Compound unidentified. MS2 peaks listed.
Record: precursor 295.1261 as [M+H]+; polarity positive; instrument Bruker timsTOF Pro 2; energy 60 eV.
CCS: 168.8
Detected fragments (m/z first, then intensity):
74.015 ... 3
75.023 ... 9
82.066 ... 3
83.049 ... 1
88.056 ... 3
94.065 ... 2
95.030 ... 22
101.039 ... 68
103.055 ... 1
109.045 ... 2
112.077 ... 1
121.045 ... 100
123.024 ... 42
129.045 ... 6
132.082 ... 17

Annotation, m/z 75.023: C6H3+
What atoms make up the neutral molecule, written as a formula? C15H16F2N2O2
How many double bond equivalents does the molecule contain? 8
What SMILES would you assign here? OCC1CC(F)CN1Cc1ncc(-c2ccc(F)cc2)o1
